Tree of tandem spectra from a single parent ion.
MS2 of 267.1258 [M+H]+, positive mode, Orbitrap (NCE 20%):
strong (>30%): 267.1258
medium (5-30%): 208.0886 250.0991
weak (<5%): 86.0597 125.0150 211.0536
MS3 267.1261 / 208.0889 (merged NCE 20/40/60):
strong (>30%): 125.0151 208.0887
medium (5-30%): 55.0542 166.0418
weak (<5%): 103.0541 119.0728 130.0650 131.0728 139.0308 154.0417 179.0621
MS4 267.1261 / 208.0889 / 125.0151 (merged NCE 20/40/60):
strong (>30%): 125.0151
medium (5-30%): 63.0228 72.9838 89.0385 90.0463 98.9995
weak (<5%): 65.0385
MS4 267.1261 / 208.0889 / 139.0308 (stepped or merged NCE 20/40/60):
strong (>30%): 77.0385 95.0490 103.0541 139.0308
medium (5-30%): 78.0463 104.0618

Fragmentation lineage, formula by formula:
C14H20ClN2O+, minus C2H5NO gives C12H15ClN+, minus C5H9N gives C7H6Cl+
C14H20ClN2O+, minus C2H5NO gives C12H15ClN+, minus C4H7N gives C8H8Cl+
Provide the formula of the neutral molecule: C14H19ClN2O
Give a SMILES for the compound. CC(=O)NC1CCNC(Cc2ccc(Cl)cc2)C1
